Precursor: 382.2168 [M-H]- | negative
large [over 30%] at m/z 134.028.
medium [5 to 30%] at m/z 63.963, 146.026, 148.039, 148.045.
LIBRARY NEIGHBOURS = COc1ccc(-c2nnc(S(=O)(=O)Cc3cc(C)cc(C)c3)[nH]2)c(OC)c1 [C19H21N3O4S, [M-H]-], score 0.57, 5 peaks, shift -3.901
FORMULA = C19H33N3O3S
SMILES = O=C(NC1CC1C1CCCCC1)N1CCC(S(=O)(=O)N2CCCC2)CC1
INSTRUMENT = Bruker timsTOF Pro 2
COLLISION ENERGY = 40 eV
CCS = 195.9
